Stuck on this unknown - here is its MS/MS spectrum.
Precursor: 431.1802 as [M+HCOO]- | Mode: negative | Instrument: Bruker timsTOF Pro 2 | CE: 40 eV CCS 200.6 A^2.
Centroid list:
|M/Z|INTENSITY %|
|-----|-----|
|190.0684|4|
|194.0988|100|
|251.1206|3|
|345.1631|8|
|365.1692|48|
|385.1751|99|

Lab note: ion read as [M+HCOO]-, so M = 431.1802 - 44.9982 = 386.1820 Da.
Elemental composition C19H25F3N2O3 (+0.7 ppm, RDBE 7), picked from 87 formulas within 10 ppm.
Observed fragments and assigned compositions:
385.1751 C19H24F3N2O3-, loss of formic acid from the adduct (CH2O2)
251.1206 C13H16FN2O2-, loss of C7H10F2O3
194.0988 C11H13FNO-, loss of C9H13F2NO4
190.0684 C8H10F2NO2-, loss of C12H16FNO3
Annotation: CC(C)(C)C(=O)Nc1ccc(F)c(C(=O)NCC2(O)CCC(F)(F)CC2)c1, C19H25F3N2O3
